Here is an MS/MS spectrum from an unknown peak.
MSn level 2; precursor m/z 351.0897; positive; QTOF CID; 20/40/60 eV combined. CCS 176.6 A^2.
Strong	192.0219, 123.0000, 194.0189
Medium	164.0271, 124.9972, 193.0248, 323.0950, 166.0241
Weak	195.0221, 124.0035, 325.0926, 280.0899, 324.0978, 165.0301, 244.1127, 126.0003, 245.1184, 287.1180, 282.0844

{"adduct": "[M+H-NH3]+", "formula": "C20H18ClN3O2", "smiles": "Cn1c(C(=O)N2Cc3ccccc3CC2C(N)=O)c(Cl)c2ccccc21"}
